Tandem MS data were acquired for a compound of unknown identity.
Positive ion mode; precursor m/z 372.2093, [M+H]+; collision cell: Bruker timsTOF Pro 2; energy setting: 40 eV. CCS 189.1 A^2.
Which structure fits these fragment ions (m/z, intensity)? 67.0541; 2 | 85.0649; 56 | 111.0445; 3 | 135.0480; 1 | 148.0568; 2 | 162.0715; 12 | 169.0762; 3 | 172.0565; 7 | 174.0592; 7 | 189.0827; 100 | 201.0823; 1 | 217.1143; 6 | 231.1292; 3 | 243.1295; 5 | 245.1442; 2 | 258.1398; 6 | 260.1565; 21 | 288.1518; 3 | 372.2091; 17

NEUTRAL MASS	371.2009
PRECURSOR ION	C21H27FN3O2+
FRAGMENTS	260.1565 C15H19FN3+, 258.1398 C15H17FN3+, 243.1295 C15H16FN2+, 217.1143 C13H14FN2+, 189.0827 C11H10FN2+, 174.0592 C10H7FN2+, 172.0565 C11H7FN+, 85.0649 C5H9O+
FORMULA	C21H26FN3O2
RDBE	10
GROUPS	amide, benzene ring, pyrazole, aryl fluoride
SMILES	CC1CCOC1C(=O)N1Cc2cnn(-c3ccc(F)cc3)c2CC(C)(C)C1
